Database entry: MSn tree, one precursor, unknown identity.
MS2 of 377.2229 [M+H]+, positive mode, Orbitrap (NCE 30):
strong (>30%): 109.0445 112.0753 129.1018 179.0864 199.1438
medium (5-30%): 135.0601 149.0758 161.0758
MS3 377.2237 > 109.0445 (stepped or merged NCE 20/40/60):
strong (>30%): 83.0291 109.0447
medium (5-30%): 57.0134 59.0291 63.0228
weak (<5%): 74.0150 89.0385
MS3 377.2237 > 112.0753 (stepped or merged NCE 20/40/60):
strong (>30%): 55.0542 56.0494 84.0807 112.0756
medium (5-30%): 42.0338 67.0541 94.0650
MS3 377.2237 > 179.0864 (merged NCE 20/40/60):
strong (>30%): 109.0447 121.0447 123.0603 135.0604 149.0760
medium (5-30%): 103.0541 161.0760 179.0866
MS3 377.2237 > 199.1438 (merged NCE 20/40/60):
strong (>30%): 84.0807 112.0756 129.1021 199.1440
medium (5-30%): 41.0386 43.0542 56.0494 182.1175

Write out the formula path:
C21H30FN2O3+ -(C14H24N2O3)-> C7H6F+
C21H30FN2O3+ -(C15H20FNO2)-> C6H10NO+
C21H30FN2O3+ -(C10H18N2O2)-> C11H12FO+
C21H30FN2O3+ -(C11H11FO)-> C10H19N2O2+
Question: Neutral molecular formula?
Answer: C21H29FN2O3
Question: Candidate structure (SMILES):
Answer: CC(C)C(=O)N1CCC(C(=O)NC2(c3ccc(F)cc3)CCOCC2)CC1
